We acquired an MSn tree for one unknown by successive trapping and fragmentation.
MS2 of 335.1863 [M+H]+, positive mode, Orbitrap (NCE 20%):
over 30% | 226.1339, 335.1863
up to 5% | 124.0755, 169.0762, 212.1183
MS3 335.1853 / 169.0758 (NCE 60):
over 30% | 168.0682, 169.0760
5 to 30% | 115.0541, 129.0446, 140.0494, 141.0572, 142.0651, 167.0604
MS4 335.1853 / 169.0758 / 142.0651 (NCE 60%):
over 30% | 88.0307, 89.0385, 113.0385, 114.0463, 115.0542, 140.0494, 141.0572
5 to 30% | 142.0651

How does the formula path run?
C20H23N4O+, minus C9H14N2O gives C11H9N2+, minus CHN gives C10H8N+
1. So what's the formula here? C20H22N4O
2. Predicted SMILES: c1cnc2nc(C3CCN(Cc4cc(C5CC5)on4)CC3)ccc2c1
